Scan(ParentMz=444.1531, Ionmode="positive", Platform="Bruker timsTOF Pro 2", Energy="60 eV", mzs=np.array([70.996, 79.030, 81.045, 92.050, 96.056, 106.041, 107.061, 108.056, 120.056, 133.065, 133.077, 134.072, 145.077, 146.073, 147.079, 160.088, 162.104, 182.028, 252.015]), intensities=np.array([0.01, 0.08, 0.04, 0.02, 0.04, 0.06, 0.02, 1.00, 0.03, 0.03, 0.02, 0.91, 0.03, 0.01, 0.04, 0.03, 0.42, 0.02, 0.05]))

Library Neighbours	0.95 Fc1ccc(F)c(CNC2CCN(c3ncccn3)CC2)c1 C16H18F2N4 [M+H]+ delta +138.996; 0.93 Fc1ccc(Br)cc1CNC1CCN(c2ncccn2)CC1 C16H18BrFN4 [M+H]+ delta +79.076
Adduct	[M+H]+
Formula	C21H25N5O2S2
Precursor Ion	C21H26N5O2S2+
Fragments	252.015 C11H10NO2S2+; 162.104 C9H12N3+; 134.072 C7H8N3+; 108.056 C5H6N3+; 106.041 C5H4N3+; 96.056 C4H6N3+; 81.045 C4H5N2+; 79.030 C4H3N2+
Smiles	CN(Cc1csc(-c2ccc(S(C)(=O)=O)cc2)n1)C1CCN(c2ncccn2)CC1
